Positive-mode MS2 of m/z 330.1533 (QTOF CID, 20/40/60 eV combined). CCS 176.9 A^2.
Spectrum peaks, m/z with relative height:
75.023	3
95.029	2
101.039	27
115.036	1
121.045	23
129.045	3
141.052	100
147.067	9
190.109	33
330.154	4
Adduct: [M+H]+
Formula: C17H17F2N5
Smiles: n1ccnc(N2CCN(C(C)c3ccc(F)cc3F)CC2)c1C#N
Name: 3-{4-[1-(2,4-difluorophenyl)ethyl]piperazin-1-yl}pyrazine-2-carbonitrile
